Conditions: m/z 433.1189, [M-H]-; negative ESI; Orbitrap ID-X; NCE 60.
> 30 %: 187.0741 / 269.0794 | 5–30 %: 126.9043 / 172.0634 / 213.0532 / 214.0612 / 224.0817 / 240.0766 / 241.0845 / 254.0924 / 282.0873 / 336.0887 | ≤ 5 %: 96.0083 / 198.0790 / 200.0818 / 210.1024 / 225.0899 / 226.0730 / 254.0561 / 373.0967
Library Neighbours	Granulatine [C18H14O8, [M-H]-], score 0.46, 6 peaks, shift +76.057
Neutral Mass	434.1260
Candidate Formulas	C19H22N4O6S (+0.4 ppm), C21H27N2O2PS2 (+2.3 ppm), C12H25ClFN6O6P (+3.7 ppm), C20H15F5N6 (-3.8 ppm), C24H25ClF2OS (-4.8 ppm); 130 CHNOPSFCl formulas within 5 ppm
Formula	C19H22N4O6S
Smiles	COc1ccc(-c2c(C)nn3c2NC(=O)CCC3=O)cc1S(=O)(=O)N1CCOCC1
Name	3-[4-METHOXY-3-(MORPHOLINE-4-SULFONYL)PHENYL]-2-METHYL-4H,5H,6H,7H,8H-PYRAZOLO[1,5-A][1,3]DIAZEPINE-5,8-DIONE
